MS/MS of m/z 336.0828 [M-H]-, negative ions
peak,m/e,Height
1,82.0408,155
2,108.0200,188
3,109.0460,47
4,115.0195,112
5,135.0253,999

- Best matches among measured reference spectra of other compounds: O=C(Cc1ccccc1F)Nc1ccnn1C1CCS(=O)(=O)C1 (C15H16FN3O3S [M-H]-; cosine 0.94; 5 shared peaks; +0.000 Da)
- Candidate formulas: C15H16FN3O3S (+1.3 ppm), C7H12F5N7O3 (-6.2 ppm), C23H15NS (-7.3 ppm); 82 CHNOPSFCl formulas within 10 ppm
- Determine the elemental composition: C15H16FN3O3S
- Note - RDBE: 9
- Give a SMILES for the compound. O=C(Cc1cccc(F)c1)Nc1ccnn1C1CCS(=O)(=O)C1
- Instrument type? Bruker timsTOF Pro 2
- Collision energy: 60 eV
- CCS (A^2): 184.2
